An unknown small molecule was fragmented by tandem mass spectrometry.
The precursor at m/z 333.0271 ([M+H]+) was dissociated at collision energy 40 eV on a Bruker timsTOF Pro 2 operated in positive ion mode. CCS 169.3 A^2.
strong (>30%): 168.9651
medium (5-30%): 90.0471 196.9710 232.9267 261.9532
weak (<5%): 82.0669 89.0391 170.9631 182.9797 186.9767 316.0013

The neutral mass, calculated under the [M+H]+ assumption, is 333.0271 - 1.0073 = 332.0198 Da.
Allowing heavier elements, C12H17BrN2O2S fits at +1.2 ppm (RDBE 5).
Key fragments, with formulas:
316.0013 C12H15BrNO2S+, loss of ammonia (H3N)
261.9532 C8H9BrNO2S+, loss of C4H9N
232.9267 C7H6BrO2S+, loss of C5H12N2
168.9651 C7H6Br+, loss of C5H12N2O2S
90.0471 C7H6+, loss of C5H12BrN2O2S
Portions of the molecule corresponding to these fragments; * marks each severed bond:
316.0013 *C1CCCN(S(=O)(=O)c2cc(Br)ccc2C)C1
232.9267 *S(=O)(=O)c1cc(Br)ccc1C
168.9651 *c1cc(Br)ccc1C
90.0471 *c1ccc(C)c(*)c1
Hence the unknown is Cc1ccc(Br)cc1S(=O)(=O)N1CCCC(N)C1, corresponding to C12H17BrN2O2S.
